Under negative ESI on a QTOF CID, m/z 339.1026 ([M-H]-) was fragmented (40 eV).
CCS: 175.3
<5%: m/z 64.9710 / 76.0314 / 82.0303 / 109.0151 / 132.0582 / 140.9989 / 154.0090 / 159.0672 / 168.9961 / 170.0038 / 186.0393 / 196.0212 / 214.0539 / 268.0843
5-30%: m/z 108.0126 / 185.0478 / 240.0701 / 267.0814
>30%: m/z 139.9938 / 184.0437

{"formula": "C15H20N2O5S", "precursor_ion": "C15H19N2O5S-", "smiles": "CN(C)S(=O)(=O)c1ccc(C(=O)N(CCC(=O)O)C2CC2)cc1", "name": "3-{N-cyclopropyl-1-[4-(dimethylsulfamoyl)phenyl]formamido}propanoic acid"}
